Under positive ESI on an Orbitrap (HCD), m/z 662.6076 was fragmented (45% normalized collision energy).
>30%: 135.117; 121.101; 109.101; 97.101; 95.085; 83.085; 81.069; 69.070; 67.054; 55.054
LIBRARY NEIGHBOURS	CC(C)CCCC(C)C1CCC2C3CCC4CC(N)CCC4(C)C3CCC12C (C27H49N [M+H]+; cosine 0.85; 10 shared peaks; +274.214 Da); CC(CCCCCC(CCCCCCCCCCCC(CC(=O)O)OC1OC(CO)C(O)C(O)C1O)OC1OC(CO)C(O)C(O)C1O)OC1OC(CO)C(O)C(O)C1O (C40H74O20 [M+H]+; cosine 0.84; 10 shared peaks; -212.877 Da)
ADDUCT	[M]+
FORMULA	C42H80NO4+
CLASS	Lipids and lipid-like molecules > Fatty Acyls > Fatty acid esters
SMILES	C(CCCCCCC=CCCCCCCCC)C(=O)OCC(C[N+](C)(C)C)OC(=O)CCCCCCCC=CCCCCCCCC
